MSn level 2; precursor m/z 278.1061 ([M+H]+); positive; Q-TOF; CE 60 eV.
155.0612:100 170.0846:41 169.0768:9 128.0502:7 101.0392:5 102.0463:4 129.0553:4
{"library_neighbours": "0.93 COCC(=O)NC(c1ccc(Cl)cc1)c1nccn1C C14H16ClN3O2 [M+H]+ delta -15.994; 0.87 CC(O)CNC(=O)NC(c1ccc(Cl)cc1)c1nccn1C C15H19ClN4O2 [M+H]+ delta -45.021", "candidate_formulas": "C14H16ClN3O (+2.3 ppm), C8H17F2NO7 (+5.5 ppm), C8H18ClF2N3O3 (-6.0 ppm); 28 CHNOPSFCl formulas within 10 ppm", "formula": "C14H16ClN3O", "smiles": "CCC(=O)NC(c1ccc(Cl)cc1)c1nccn1C"}
